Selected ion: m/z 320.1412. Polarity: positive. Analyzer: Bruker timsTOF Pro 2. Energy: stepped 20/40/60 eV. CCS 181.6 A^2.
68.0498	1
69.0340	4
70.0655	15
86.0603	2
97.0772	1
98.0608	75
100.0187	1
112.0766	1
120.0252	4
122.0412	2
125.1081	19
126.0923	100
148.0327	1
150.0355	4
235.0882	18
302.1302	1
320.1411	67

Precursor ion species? [M+H]+. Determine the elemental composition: C16H18FN3O3. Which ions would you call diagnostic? 70.0655 = pyrrolinium (proline/pyrrolidine immonium). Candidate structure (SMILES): c1(F)cc(OCC(=O)NCCCN2CCCC2=O)ccc1C#N.
